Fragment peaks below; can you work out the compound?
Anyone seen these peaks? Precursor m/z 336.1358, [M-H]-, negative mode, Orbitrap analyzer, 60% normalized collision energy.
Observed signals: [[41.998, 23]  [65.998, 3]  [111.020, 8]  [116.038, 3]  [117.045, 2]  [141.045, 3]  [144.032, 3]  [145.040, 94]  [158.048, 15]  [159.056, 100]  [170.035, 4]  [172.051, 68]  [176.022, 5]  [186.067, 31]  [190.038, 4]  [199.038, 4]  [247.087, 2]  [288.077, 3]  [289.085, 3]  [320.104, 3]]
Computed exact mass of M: 337.1426
Elemental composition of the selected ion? C19H18N3O3-
Propose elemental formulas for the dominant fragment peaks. 199.038 C10H5N3O2-; 186.067 C10H8N3O-; 172.051 C9H6N3O-; 170.035 C9H4N3O-; 159.056 C9H7N2O-; 158.048 C9H6N2O-; 145.040 C8H5N2O-; 41.998 CNO-
Deduce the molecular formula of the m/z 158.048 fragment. C9H6N2O-
Determine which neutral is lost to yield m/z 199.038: C9H13O
Indicative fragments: 41.998 = cyanate
What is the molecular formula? C19H19N3O3
RDB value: 12
Which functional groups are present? amide; methoxy; benzene ring; pyrimidine
Which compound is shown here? 3-(methoxymethyl)-N-methyl-N-[(4-oxo-3,4-dihydroquinazolin-2-yl)methyl]benzamide
Compound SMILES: c1(CN(C)C(=O)c2cccc(COC)c2)nc(=O)c2ccccc2[nH]1
